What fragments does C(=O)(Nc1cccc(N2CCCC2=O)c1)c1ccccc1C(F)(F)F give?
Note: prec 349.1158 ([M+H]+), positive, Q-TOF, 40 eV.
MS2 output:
m/z (Th) | 309.104 | 160.076 | 173.022 | 261.103 | 132.045 | 145.027 | 115.055 | 289.098 | 132.082 | 117.058 | 104.050 | 117.071 | 329.111 | 331.106 | 208.076 | 234.081 | 118.066 | 235.087 | 241.078 | 180.081
Abundance | 100 | 98 | 71 | 23 | 21 | 20 | 15 | 14 | 12 | 11 | 10 | 9 | 9 | 7 | 7 | 4 | 4 | 4 | 4 | 4
ann | C18H14FN2O2+ | C10H10NO+ | C8H4F3O+ | - | - | C7H4F3+ | - | C18H13N2O2+ | - | - | - | - | C18H15F2N2O2+ | C18H14F3N2O+ | C14H10NO+ | - | - | C15H11N2O+ | - | -
CCS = 177.5
